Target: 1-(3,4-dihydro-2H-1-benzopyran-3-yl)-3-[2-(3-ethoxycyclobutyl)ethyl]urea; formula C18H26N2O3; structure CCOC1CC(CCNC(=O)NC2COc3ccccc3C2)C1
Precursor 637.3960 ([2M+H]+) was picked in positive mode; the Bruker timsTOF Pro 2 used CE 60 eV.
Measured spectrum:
mz | RelativeIntensity
----- | -----
133.0652 | 100
150.0921 | 69
273.1600 | 12
98.0971 | 8
105.0708 | 8
81.0708 | 6
144.1380 | 5
124.0764 | 4
CCS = 257.3
